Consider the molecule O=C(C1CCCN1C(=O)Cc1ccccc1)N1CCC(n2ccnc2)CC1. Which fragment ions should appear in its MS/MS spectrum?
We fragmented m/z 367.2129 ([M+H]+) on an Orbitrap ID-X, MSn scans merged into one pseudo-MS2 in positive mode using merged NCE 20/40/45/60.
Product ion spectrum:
69.045(3) <C3H5N2+> | 70.065(100) <C4H8N+> | 91.054(12) <C7H7+> | 188.108(12) <C12H14NO+> | 216.102(8) <C13H14NO2+> | 367.213(35) <C21H27N4O2+>
